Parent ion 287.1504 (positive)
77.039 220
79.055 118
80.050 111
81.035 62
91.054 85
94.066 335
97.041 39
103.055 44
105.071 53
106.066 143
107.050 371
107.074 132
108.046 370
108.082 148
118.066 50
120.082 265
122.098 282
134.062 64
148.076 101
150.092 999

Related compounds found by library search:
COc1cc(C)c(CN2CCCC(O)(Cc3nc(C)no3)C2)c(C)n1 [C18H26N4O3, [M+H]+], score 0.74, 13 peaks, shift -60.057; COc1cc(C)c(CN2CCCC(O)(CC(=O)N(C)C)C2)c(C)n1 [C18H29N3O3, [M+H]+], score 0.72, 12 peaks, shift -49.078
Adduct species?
[M+H-CH3OH]+
Which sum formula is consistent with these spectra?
C16H22N4O3
Assigned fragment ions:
150.092 C9H12NO+; 122.098 C8H12N+; 120.082 C8H10N+; 108.082 C7H10N+; 108.046 C6H6NO+; 107.050 C7H7O+; 94.066 C6H8N+; 77.039 C6H5+
Which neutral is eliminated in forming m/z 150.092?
C6H7N3O
Structural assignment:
COCc1ccc(C2CCCN2C(=O)NCCn2ccnc2)o1
Which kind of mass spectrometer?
Bruker timsTOF Pro 2
Energy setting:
60 eV
Collision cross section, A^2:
156.5
